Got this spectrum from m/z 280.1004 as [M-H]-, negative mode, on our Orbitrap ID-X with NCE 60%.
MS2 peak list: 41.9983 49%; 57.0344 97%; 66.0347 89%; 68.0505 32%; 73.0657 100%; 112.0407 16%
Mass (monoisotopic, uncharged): 281.1075
Which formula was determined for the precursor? C11H16F2NO5-
Peak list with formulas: 73.0657 C4H9O-, 68.0505 C4H6N-, 66.0347 C4H4N-, 57.0344 C3H5O-, 41.9983 CNO-
Which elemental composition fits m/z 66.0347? C4H4N-
Lost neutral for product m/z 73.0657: C7H7F2NO4
Give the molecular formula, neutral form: C11H17F2NO5
Canonical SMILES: CC(C)(C)OC(=O)N1CC(OC(F)F)CC1C(=O)O
